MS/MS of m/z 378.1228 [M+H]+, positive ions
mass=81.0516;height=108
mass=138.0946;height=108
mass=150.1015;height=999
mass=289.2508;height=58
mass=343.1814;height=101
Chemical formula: C16H19N5O4S. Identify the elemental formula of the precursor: C16H20N5O4S+. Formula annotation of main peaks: 150.1015 C8H12N3+. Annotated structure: CCn1cc(C2CN(S(=O)(=O)c3ccc4[nH]c(=O)[nH]c4c3)CCO2)cn1. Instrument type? Bruker timsTOF Pro 2. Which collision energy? 40 eV. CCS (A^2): 214.3.
